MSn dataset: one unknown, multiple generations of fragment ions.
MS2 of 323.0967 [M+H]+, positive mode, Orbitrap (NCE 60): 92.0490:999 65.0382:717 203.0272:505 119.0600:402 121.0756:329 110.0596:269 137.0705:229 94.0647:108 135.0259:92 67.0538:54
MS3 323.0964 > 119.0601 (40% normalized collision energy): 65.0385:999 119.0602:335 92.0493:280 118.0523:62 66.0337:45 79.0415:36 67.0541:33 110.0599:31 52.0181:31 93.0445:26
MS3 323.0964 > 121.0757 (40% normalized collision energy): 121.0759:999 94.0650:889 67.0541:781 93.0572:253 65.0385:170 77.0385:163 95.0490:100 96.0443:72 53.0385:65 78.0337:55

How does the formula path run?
C17H15N4OS+ -(C10H8N2OS)-> C7H7N2+
C17H15N4OS+ -(C10H6N2OS)-> C7H9N2+
{"formula": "C17H14N4OS", "smiles": "O=C(Nc1nc(-c2ccccc2)cs1)c1cc(C2CC2)ncn1", "name": "6-Cyclopropyl-N-(4-phenyl-1,3-thiazol-2-yl)pyrimidine-4-carboxamide"}
